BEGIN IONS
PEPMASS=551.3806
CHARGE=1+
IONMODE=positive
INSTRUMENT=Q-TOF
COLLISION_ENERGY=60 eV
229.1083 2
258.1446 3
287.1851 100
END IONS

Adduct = [2M+Na]+
Formula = C14H24N4O
Name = N-(5-cyclopentyl-1H-pyrazol-3-yl)-2-(diethylamino)acetamide
Smiles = CCN(CC)CC(=O)Nc1cc(C2CCCC2)[nH]n1
